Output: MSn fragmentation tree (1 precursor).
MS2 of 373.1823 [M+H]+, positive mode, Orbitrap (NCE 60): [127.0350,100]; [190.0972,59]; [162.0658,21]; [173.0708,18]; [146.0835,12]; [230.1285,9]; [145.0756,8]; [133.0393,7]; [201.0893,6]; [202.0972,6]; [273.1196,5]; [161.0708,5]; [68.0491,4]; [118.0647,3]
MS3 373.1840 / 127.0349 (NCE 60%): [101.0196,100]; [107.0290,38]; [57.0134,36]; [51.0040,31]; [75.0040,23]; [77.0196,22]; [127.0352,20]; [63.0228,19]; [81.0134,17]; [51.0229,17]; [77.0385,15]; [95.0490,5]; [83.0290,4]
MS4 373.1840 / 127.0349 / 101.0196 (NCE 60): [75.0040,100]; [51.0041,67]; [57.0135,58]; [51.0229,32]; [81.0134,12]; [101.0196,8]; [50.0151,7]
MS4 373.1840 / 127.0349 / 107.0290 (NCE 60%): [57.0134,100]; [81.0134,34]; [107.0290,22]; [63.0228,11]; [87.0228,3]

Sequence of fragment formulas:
C20H23F2N4O+, minus C13H18N4O gives C7H5F2+, minus C2H2 gives C5H3F2+
C20H23F2N4O+, minus C13H18N4O gives C7H5F2+, minus FH gives C7H4F+
What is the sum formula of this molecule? C20H22F2N4O
Structure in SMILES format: O=C(NC1CC1)c1ccc(N2CCC(NCc3ccc(F)c(F)c3)C2)nc1
Identify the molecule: N-CYCLOPROPYL-6-(3-{[(3,4-DIFLUOROPHENYL)METHYL]AMINO}PYRROLIDIN-1-YL)PYRIDINE-3-CARBOXAMIDE
